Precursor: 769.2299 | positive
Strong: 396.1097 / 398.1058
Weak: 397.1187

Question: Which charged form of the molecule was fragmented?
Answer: [2M+Na]+
Question: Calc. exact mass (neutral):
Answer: 373.1193
Question: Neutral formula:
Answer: C19H20ClN3O3
Question: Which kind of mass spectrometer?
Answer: Bruker timsTOF Pro 2
Question: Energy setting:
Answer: 20 eV
Question: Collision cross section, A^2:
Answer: 256.6
